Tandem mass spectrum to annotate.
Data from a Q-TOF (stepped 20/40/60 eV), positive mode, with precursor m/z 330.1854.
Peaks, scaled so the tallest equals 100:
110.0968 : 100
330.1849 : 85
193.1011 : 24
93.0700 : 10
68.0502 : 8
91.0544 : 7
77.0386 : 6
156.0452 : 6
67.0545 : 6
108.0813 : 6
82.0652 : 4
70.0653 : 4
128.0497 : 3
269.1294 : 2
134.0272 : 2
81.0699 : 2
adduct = [M+H]+
neutral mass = 329.1773
precursor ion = C15H28N3O3S+
fragments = 110.0968 C7H12N+; 93.0700 C7H9+; 91.0544 C7H7+; 77.0386 C6H5+; 68.0502 C4H6N+
diagnostic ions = 70.0653 = pyrrolinium (proline/pyrrolidine immonium)
formula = C15H27N3O3S
smiles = CC(C)NS(=O)(=O)C1CCN(C(=O)C2CCC(C3CC3)N2)C1
